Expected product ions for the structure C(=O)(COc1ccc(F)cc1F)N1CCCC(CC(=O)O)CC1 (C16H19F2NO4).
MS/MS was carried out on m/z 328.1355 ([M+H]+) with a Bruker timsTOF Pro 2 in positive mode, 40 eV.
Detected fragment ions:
n	m/z (Th)	Height %
1	96.0816	23
2	98.0968	38
3	112.1129	13
4	124.1128	11
5	138.0920	13
6	140.1077	100
7	142.0871	87
8	143.0310	28
9	154.1234	33
10	156.1027	34
11	184.0975	15
12	282.1302	13
CCS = 173.4
